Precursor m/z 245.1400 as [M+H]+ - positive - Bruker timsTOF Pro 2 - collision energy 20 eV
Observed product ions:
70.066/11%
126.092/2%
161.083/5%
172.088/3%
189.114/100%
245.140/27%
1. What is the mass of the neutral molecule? 244.1324
2. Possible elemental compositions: C5H18ClFN8 (+0.1 ppm), C13H16N4O (+1.3 ppm), C10H17FN4O2 (-3.4 ppm), C11H21N2O2P (-5.5 ppm), C8H16F4N4 (+6.6 ppm); 9 CHNOPSFCl formulas within 10 ppm
3. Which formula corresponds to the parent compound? C13H16N4O
4. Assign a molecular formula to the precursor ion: C13H17N4O+
5. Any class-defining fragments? 70.066 = pyrrolinium (proline/pyrrolidine immonium)
6. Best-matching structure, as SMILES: CCC(=O)N1CCC(Nc2ccc(C#N)nc2)C1
